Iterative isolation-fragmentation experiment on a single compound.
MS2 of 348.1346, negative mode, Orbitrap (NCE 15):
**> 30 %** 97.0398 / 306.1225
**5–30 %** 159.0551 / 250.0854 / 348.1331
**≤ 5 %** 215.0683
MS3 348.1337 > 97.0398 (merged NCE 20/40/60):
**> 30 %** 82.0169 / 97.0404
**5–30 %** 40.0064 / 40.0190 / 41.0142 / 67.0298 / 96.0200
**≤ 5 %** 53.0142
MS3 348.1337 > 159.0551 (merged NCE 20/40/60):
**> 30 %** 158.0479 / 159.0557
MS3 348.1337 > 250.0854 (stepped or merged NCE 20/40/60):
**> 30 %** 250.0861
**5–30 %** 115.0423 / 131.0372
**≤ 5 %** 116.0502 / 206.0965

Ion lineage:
C20H18N3O3- -(C16H13NO2)-> C4H5N2O-
C20H18N3O3- -(C4H6N2O)-> C16H12NO2-
Q: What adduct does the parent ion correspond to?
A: [M-H]-
Q: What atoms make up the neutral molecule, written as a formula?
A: C20H19N3O3
Q: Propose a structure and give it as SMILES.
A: Cc1cc(NC(=O)C(Cc2ccccc2)NC(=O)c2ccccc2)no1
